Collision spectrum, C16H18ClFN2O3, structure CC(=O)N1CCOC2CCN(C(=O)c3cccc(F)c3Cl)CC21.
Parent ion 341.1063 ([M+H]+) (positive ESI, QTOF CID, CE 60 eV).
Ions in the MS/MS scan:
|| Mass || I % || ion ||
|| 74.015 || 5 || C6H2+ ||
|| 93.013 || 2 || C6H2F+ ||
|| 108.984 || 12 || C6H2Cl+ ||
|| 112.077 || 4 || C6H10NO+ ||
|| 126.091 || 3 || C7H12NO+ ||
|| 128.991 || 100 || C6H3ClF+ ||
|| 156.986 || 94 || C7H3ClFO+ ||
CCS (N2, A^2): 169.4
